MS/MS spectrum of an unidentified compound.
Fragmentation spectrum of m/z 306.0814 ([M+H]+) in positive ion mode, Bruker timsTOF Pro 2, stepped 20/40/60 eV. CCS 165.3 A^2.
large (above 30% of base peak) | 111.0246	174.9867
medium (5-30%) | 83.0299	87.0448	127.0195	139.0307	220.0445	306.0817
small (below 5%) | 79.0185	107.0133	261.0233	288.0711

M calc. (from [M+H]+): 306.0814 - 1.0073 = 305.0741 Da
Accurate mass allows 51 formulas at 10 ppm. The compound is C12H16FNO5S (+2.6 ppm, 5 rings plus double bonds).
Peak-by-peak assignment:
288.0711 C12H15FNO4S+, loss of water (H2O)
261.0233 C10H10FO5S+, loss of dimethylamine or ethylamine (C2H7N)
220.0445 C8H11FNO3S+, loss of C4H6O2
174.9867 C6H4FO3S+, loss of C6H13NO2
111.0246 C6H4FO+, loss of C6H13NO4S
87.0448 C4H7O2+, loss of C8H10FNO3S
83.0299 C5H4F+, loss of C7H13NO5S
Formula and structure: C12H16FNO5S; c1c(S(=O)(=O)N(C)C)ccc(OCCCC(=O)O)c1F
